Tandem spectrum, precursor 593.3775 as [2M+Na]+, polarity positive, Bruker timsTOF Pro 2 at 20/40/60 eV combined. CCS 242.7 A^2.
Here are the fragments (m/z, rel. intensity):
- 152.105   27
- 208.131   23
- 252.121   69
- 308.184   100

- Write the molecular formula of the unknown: C15H27NO4
- In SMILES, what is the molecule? COC1CN(C(=O)C(C)C(=O)OC(C)(C)C)CCC1C
